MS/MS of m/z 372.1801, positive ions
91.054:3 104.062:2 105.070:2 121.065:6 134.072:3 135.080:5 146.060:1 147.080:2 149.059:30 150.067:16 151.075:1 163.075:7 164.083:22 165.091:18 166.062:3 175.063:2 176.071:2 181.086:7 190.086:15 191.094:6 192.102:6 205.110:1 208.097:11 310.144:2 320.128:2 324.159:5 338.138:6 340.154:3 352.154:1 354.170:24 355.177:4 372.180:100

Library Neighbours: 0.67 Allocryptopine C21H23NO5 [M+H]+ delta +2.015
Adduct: [M+H]+
Candidate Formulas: C21H25NO5 (-1.2 ppm), C14H22FN7O4 (+2.9 ppm), C12H24F3N7OS (+3.5 ppm); 29 CHNOPSFCl formulas within 5 ppm
Formula: C21H25NO5
Fragments: 354.170 C21H24NO4+; 208.097 C11H14NO3+; 190.086 C11H12NO2+; 165.091 C10H13O2+; 164.083 C10H12O2+; 163.075 C10H11O2+; 150.067 C9H10O2+; 149.059 C9H9O2+
Neutral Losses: H2O (water) to 354.170
Diagnostic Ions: 121.065 = methoxybenzyl
Name: Corynoxidine
Smiles: COc1cc2c(cc1OC)C1Cc3ccc(OC)c(OC)c3C[N+]1([O-])CC2
Reported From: Stephania rotunda, Stephania glabra, Berberis nummularia, Berberis integerrima and others
Instrument: Orbitrap ID-X
Collision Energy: stepped or merged NCE 20/45/60
